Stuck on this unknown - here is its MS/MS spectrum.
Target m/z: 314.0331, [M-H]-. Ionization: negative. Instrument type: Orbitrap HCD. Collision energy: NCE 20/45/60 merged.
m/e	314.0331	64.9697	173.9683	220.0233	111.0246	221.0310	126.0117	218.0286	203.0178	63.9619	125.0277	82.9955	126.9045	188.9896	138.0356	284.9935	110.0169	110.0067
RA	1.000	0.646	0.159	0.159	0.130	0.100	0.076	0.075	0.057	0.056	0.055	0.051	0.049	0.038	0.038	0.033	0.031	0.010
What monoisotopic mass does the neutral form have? 315.0399. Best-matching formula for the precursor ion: C13H13FNO3S2-. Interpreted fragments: 203.0178 C8H8FO3S-, 173.9683 C5H4NO2S2-, 111.0246 C6H4FO-, 64.9697 HO2S-, 63.9619 O2S-. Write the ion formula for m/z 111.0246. C6H4FO-. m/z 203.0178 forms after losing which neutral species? C5H5NS. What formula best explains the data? C13H14FNO3S2. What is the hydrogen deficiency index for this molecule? 7. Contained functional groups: sulfonamide, benzene ring, thiophene, aryl fluoride. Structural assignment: c1cc(CNS(=O)(=O)c2ccc(OCC)c(F)c2)cs1.
